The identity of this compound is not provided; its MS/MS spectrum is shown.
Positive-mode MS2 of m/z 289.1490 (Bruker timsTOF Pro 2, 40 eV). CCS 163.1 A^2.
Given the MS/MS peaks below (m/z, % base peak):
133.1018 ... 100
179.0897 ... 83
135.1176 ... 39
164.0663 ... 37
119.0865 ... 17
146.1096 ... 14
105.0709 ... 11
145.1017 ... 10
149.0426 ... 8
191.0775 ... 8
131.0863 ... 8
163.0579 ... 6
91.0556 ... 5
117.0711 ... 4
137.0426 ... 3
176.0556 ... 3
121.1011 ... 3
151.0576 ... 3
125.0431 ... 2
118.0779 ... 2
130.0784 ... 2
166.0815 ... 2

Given [M+H]+, one obtains M = 289.1490 - 1.0073 = 288.1417 Da.
We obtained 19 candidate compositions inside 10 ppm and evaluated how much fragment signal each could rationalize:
C12H21FN4OS -1.0 ppm, 100%
C15H20N4S +3.0 ppm, 100%
C11H20N4O5 -5.7 ppm, 93%
C12H18F2N4O2 +6.7 ppm, 98%
Tie-break: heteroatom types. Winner C15H20N4S (+3.0 ppm, RDBE 8); runner-up C12H21FN4OS needs more element kinds.
Explaining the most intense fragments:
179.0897 C11H15S+, loss of C4H6N4
164.0663 C10H12S+, loss of C5H9N4
163.0579 C10H11S+, loss of C5H10N4
149.0426 C9H9S+, loss of C6H12N4
135.1176 C10H15+, loss of C5H6N4S
133.1018 C10H13+, loss of C5H8N4S
131.0863 C10H11+, loss of C5H10N4S
119.0865 C9H11+, loss of C6H10N4S
117.0711 C9H9+, loss of C6H12N4S
Substructure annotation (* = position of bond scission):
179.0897 *CSc1c(C)c(C)cc(C)c1C
164.0663 *Sc1c(C)c(C)cc(C)c1C
163.0579 *Sc1c(C)c(C)cc(C)c1C
135.1176 *c1c(C)c(C)cc(C)c1C
Our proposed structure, Cc1cc(C)c(C)c(SCc2nnnn2C2CC2)c1C, matches the formula C15H20N4S.
